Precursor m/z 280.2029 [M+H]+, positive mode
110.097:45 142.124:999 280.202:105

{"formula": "C15H25N3O2", "fragments": "142.124 C8H16NO+, 110.097 C7H12N+", "smiles": "C1C(COC)CCCN1Cc1nc(C2CCCC2)no1", "name": "1-[(3-cyclopentyl-1,2,4-oxadiazol-5-yl)methyl]-3-(methoxymethyl)piperidine", "instrument": "Bruker timsTOF Pro 2", "collision_energy": "stepped 20/40/60 eV"}
